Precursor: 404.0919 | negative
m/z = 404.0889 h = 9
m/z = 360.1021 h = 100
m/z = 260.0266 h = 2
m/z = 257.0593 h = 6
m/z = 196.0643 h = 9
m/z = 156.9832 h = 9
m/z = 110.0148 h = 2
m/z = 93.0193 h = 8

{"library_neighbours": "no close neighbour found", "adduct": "[M+HCOO]-", "candidate_formulas": "C17H17N3O4S (-0.8 ppm), C15H19FNO6P (+0.8 ppm), C13H21F3NO3PS (+1.4 ppm), C10H23ClN5O3PS (-3.0 ppm), C11H22ClN3O6S (+5.3 ppm); 105 CHNOPSFCl formulas within 10 ppm", "formula": "C17H17N3O4S", "fragments": "360.1021 C17H18N3O4S-", "smiles": "O=S(=O)(c1cnc2onc(-c3ccccc3)c2c1)N1CCC(O)CC1", "instrument": "Bruker timsTOF Pro 2", "collision_energy": "stepped 20/40/60 eV", "ccs": "186.5"}
